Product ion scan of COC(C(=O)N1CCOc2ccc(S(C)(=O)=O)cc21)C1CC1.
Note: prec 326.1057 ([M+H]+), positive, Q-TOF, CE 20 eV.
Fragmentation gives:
    m/z (Th)           RA          ion
     326.106           58  C15H20NO5S+
     294.080          256  C14H16NO4S+
     268.064          123  C12H14NO4S+
     266.086           66  C13H16NO3S+
     266.049           40  C12H12NO4S+
     252.033           59  C11H10NO4S+
     215.095         1000
     200.071           53   C12H10NO2+
     187.100          146    C12H13NO+
     187.064           57
     174.056           31    C10H8NO2+
     113.060           39      C6H9O2+
